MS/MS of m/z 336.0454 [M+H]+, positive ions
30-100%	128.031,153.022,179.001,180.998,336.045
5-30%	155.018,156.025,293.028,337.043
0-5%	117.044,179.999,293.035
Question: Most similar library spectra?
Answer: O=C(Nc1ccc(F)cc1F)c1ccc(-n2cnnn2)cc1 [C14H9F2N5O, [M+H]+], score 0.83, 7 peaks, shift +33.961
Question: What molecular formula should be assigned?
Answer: C14H8ClF2N5O
Question: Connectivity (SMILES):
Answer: O=C(Nc1ccc(F)cc1F)c1ccc(-n2cnnn2)cc1Cl
Question: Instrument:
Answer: Bruker timsTOF Pro 2
Question: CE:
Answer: 20 eV
Question: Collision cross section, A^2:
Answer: 185.5
